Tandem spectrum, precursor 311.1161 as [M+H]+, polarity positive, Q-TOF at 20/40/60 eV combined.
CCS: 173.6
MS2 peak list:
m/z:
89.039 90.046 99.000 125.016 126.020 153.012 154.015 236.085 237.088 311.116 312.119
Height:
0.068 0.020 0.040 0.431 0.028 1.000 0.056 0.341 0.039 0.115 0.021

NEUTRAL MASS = 310.1084
PRECURSOR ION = C15H20ClN2O3+
FRAGMENTS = 236.085 C13H15ClNO+, 153.012 C8H6ClO+, 125.016 C7H6Cl+, 89.039 C7H5+
DIAGNOSTIC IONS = 125.016 = chlorobenzyl
FORMULA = C15H19ClN2O3
GROUPS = carboxylic acid, amide, secondary amine, benzene ring, pyrrolidine, aryl chloride
SMILES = C(NC1(C)CCN(C(=O)c2ccc(Cl)c(C)c2)C1)C(=O)O
NAME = 2-{[1-(4-chloro-3-methylbenzoyl)-3-methylpyrrolidin-3-yl]amino}acetic acid
